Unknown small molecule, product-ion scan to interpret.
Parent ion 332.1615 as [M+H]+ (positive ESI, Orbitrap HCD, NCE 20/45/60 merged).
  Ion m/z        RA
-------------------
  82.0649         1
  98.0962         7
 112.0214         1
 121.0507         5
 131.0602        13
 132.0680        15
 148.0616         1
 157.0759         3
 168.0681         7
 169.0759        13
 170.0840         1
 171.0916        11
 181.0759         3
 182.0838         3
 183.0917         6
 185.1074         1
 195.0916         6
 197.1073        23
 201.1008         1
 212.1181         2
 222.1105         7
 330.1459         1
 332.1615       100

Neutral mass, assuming [M+H]+: 332.1615 - 1.0073 = 331.1542 Da.
Q: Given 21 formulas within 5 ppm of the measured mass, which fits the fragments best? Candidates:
C10H18F5N7 -0.5 ppm, 30%
C18H17N7 -1.0 ppm, 94%
C10H21N9O2S +1.0 ppm, 39%
C17H21N3O4 +3.1 ppm, 87%
C15H18FN7O -4.4 ppm, 93%
Note: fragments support C18H17N7 best. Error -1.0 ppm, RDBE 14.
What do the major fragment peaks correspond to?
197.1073 C13H13N2+, loss of C5H5N5
195.0916 C13H11N2+, loss of C5H7N5
183.0917 C12H11N2+, loss of C6H7N5
171.0916 C11H11N2+, loss of C7H7N5
169.0759 C11H9N2+, loss of C7H9N5
168.0681 C11H8N2+, loss of C7H10N5
131.0602 C8H7N2+, loss of C10H11N5
Structural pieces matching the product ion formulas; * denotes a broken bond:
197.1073 *CCC(CC*)c1ccc2cccnc2n1
195.0916 *CCC(CC*)c1ccc2cccnc2n1
131.0602 *c1ccc2cccnc2n1
So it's c1cnc2nc(C3CCN(c4ccc5nncn5n4)CC3)ccc2c1, which fits C18H17N7.
